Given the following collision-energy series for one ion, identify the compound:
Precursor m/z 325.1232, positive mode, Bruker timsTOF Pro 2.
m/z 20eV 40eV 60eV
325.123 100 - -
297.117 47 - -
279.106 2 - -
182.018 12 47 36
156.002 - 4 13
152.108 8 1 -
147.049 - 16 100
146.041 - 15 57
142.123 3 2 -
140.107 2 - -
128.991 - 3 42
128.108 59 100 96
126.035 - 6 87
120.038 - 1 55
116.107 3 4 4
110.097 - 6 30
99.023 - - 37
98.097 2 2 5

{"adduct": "[M+H]+", "fragments": "128.991 C6H3ClF+; 128.108 C7H14NO+; 110.097 C7H12N+", "formula": "C15H18ClFN4O", "smiles": "OCC1CCN(Cc2cn(-c3ccc(F)c(Cl)c3)nn2)CC1"}
